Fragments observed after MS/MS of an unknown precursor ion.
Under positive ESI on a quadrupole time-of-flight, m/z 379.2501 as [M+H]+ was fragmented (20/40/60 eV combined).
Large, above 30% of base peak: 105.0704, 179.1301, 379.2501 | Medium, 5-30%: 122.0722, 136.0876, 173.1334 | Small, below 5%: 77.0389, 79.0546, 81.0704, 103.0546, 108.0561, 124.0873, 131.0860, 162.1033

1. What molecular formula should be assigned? C23H30N4O
2. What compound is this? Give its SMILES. Cc1cccc(C2(C(=O)N3CCCN(c4cccnn4)CC3)CCCCC2)c1
